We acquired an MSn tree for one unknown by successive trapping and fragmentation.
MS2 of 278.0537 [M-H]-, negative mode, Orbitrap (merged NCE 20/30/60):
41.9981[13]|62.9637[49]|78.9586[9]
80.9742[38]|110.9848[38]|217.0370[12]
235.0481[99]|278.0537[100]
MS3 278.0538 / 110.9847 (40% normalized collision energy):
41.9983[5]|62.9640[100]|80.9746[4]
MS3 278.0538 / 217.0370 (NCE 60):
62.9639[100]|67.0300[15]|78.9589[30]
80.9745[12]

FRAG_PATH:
C8H13N3O6P-, minus C7H9N3O2 gives CH4O4P-
C8H13N3O6P-, minus CH3NO2 gives C7H10N2O4P-
Based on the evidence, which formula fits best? C8H14N3O6P
Identify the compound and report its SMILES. Nc1ccn(CC(CO)OCP(=O)(O)O)c(=O)n1
Which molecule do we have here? Cidofovir
